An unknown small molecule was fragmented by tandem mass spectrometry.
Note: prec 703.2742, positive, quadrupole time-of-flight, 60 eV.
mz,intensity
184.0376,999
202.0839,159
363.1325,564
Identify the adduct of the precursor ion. [2M+Na]+. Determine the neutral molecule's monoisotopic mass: 340.1423. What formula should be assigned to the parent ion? C38H40N4NaO8+. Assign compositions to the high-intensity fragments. 363.1325 C19H20N2NaO4+, 202.0839 C10H13NNaO2+, 184.0376 C9H7NNaO2+. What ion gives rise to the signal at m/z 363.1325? C19H20N2NaO4+. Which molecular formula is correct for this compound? C19H20N2O4. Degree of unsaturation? 11. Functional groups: ester, amide, benzene ring, pyridine. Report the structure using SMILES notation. c1ccc(C(=O)N(C)C)cc1COC(=O)c1cc2c([nH]c1=O)CCC2.
